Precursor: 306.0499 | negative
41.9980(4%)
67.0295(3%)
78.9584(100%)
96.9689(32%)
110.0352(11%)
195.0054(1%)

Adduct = [M-H]-
Formula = C9H14N3O7P
Precursor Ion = C9H13N3O7P-
Fragments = 41.9980 CNO-
Rdbe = 5
Class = Pyrimidine nucleotides
Smiles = Nc1ccn(C2CC(O)C(COP(=O)(O)O)O2)c(=O)n1
Name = [(2R,3S,5R)-3-hydroxy-5-(2-hydroxy-4-iminopyrimidin-1-yl)oxolan-2-yl]methyl dihydrogen phosphate
Reported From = Escherichia coli
Instrument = Orbitrap ID-X
Collision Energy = NCE 60%
